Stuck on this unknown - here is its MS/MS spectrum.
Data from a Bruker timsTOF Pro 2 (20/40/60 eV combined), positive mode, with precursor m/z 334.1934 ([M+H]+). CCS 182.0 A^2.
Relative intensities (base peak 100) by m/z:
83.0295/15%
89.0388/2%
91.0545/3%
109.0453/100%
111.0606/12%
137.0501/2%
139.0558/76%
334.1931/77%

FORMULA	C18H24FN3O2
SMILES	C1CC(c2ccnn2CCO)CCN1Cc1cc(F)ccc1OC
